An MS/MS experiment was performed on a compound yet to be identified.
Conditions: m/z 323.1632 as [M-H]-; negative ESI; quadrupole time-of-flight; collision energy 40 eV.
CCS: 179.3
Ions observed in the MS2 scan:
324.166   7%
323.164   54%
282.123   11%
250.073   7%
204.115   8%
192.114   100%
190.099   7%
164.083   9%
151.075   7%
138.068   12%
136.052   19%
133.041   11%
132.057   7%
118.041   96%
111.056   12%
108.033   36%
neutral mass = 324.1699
precursor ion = C17H19N6O-
fragments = 192.114 C10H14N3O-; 136.052 C6H6N3O-; 118.041 C6H4N3-
formula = C17H20N6O
groups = amide; nitrile; pyridine; piperidine; pyrazole
smiles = CN(C)C(=O)c1c[nH]nc1C1CCCN(c2cccnc2C#N)C1
